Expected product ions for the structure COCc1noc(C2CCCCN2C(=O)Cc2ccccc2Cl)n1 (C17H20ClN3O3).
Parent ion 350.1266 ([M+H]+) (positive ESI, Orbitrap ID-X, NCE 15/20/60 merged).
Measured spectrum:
56.0492,0.03 84.0804,1.00 125.0149,0.16
198.1236,0.14 236.0838,0.39 350.1257,0.10
